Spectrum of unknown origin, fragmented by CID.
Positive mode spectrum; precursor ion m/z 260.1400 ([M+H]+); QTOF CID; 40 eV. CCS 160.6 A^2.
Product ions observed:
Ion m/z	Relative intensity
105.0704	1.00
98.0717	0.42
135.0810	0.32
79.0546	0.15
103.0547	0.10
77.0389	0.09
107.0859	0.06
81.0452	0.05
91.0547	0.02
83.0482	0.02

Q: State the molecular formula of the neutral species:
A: C14H17N3O2
Q: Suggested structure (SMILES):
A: COc1ccc(C)cc1CC(=O)Nc1ccn(C)n1
